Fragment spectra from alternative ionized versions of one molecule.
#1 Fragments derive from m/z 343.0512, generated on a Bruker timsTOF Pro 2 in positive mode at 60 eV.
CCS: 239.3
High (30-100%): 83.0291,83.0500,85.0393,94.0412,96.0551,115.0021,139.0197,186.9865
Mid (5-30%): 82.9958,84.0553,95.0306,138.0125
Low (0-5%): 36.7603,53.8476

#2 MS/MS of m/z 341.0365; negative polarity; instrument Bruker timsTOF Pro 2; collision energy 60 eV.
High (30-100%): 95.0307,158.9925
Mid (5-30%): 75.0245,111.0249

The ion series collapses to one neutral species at 342.0439 from 343.0512 as [M+H]+, 342.0438 from 341.0365 as [M-H]-.
FORMULA: C12H11FN4O5S
FRAGMENTS: from the [M-H]- precursor, 158.9925 C6H4FO2S-; 111.0249 C6H4FO-; 95.0307 C6H4F-; 75.0245 C6H3-
SMILES: NC(=O)Cn1cc(NS(=O)(=O)c2cc(F)cc(C(=O)O)c2)cn1
NAME: 3-{[1-(carbamoylmethyl)-1H-pyrazol-4-yl]sulfamoyl}-5-fluorobenzoic acid
